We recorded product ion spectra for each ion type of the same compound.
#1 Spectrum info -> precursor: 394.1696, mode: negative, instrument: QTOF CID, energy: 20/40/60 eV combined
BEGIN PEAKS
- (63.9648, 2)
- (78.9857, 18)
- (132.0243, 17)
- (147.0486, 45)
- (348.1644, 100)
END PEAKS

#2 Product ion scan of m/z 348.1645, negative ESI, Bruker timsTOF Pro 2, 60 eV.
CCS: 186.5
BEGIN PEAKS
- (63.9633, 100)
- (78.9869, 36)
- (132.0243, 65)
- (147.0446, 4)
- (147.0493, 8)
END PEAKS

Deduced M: 349.1714 from 394.1696 as [M+HCOO]-; 349.1718 from 348.1645 as [M-H]-.
Q: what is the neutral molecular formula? C19H27NO3S
Interpreted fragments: from the [M-H]- precursor, 147.0493 C6H11O2S-; 132.0243 C5H8O2S-; 78.9869 CH3O2S-; 63.9633 O2S-
Translate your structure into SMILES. CS(=O)(=O)CC1(CC(=O)NCC2(Cc3ccccc3)CCC2)CC1
Chemical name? N-[(1-benzylcyclobutyl)methyl]-2-[1-(methanesulfonylmethyl)cyclopropyl]acetamide
